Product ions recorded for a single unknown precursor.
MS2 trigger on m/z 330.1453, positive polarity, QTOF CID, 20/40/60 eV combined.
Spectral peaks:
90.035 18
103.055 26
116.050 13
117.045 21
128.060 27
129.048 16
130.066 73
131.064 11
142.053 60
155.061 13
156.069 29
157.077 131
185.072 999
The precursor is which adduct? [M+H]+. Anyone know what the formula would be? C17H19N3O4. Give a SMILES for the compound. Cc1cnn(-c2ccc(C(=O)N3CCOCC3CC(=O)O)cc2)c1.
